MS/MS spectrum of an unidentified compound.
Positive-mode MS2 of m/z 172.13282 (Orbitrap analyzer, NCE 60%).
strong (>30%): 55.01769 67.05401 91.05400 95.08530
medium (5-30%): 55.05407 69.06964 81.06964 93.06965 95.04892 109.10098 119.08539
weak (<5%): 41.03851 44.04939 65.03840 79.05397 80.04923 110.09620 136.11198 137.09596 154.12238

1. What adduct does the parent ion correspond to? [M+H]+
2. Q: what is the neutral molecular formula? C9H17NO2
3. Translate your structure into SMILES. C1(CN)(CC(=O)O)CCCCC1
4. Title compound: gabapentin
